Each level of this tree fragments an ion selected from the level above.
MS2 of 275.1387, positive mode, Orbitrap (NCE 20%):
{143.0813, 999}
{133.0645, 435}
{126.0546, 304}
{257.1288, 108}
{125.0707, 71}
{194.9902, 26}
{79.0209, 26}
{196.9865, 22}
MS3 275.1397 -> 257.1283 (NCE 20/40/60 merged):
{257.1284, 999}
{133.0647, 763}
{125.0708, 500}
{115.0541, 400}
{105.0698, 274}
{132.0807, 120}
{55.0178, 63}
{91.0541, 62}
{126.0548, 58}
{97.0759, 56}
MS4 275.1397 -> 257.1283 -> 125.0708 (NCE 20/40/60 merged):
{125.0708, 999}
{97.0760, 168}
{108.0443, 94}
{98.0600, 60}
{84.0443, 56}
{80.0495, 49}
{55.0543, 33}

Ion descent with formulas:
C15H19N2O3+ -(H2O)-> C15H17N2O2+ -(C9H8O)-> C6H9N2O+
So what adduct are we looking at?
[M+H]+
Best-fit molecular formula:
C15H18N2O3
Any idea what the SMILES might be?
O=C1CC(C(=O)NC2c3ccccc3CC2O)CCN1
